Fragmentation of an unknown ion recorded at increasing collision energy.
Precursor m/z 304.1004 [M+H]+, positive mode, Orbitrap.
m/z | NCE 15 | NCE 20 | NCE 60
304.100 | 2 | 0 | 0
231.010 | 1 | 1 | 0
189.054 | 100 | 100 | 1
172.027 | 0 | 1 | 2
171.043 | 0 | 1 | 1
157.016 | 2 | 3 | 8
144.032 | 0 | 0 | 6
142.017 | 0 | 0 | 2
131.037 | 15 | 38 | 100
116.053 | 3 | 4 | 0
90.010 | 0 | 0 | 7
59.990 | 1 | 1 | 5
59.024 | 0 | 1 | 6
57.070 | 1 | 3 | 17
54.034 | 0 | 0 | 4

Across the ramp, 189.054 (C6H10ClN4O+) is the base peak at the low end and 131.037 (C5H8ClN2+) at the high end.
Q: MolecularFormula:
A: C11H18ClN5OS
Q: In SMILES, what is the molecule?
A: CCCCNC(=S)NNC(=O)c1c(Cl)c(C)nn1C
